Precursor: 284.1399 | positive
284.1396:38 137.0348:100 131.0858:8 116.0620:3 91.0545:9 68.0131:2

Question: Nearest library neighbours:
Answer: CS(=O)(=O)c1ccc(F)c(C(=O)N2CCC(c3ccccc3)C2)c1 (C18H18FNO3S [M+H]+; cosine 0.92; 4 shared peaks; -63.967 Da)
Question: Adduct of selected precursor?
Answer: [M+H]+
Question: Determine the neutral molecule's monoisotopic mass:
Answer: 283.1321
Question: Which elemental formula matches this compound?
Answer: C16H17N3O2
Question: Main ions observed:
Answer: 137.0348 C6H5N2O2+, 131.0858 C10H11+, 91.0545 C7H7+
Question: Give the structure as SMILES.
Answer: CC1c2ccccc2CCN1C(=O)c1cc2n(n1)CCO2
Question: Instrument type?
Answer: Bruker timsTOF Pro 2
Question: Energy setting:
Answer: stepped 20/40/60 eV
Question: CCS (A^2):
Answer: 164.3
